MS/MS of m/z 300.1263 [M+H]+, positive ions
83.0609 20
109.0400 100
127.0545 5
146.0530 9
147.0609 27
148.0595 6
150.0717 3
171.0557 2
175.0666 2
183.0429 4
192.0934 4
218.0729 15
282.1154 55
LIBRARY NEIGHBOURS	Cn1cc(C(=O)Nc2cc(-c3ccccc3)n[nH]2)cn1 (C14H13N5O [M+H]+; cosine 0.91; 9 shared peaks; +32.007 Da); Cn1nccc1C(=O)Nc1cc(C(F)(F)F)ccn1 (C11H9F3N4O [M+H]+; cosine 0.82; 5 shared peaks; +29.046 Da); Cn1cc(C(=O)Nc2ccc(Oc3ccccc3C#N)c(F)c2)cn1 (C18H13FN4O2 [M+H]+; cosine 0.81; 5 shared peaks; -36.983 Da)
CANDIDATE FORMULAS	C15H14FN5O (+2.6 ppm), C11H20ClF2N3O2 (-7.3 ppm), C11H23Cl2N3O2 (+7.7 ppm), C9H19ClFN5O3 (+10.0 ppm); 30 CHNOPSFCl formulas within 10 ppm
FORMULA	C15H14FN5O
NEUTRAL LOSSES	H2O (water) to 282.1154
SMILES	Cc1ccc(F)c(-c2cc(NC(=O)c3cnn(C)c3)[nH]n2)c1
INSTRUMENT	Bruker timsTOF Pro 2
COLLISION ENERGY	40 eV
CCS	171.2
